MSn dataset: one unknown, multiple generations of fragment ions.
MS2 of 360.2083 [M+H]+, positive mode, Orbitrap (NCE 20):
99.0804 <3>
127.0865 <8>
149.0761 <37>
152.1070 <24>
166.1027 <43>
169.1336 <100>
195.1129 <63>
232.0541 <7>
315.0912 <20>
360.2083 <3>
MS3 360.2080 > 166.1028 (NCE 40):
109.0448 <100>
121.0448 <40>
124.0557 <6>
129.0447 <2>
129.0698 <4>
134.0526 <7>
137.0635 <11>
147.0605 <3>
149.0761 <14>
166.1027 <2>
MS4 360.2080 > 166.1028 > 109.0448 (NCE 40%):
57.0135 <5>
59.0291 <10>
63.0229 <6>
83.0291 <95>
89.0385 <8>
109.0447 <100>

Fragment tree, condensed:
C20H27FN3O2+ -(C10H14N2O2)-> C10H13FN+ -(C3H7N)-> C7H6F+
Formula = C20H26FN3O2
Smiles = O=C(NCC1(c2ccc(F)cc2)CC1)NC1CCN(C(=O)C2CC2)CC1
